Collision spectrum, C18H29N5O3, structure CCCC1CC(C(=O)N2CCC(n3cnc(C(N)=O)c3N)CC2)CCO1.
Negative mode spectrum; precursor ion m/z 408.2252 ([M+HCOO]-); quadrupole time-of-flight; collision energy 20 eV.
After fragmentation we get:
(125.047 0.516) = C4H5N4O-
(170.119 0.089) = C9H16NO2-
(191.093 0.160)
(362.219 1.000) = C18H28N5O3-
(408.226 0.115)
